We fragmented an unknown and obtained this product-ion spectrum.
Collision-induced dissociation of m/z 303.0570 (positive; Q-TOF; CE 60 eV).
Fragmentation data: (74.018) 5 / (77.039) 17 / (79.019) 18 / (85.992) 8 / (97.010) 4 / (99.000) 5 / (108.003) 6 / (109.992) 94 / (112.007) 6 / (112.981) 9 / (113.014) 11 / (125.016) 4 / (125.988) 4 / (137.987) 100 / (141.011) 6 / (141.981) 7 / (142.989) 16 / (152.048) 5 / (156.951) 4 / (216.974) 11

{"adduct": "[M+H]+", "formula": "C12H15ClN2O3S", "smiles": "CS(=O)(=O)c1ccc(Cl)c(C(=O)N2CCNCC2)c1"}
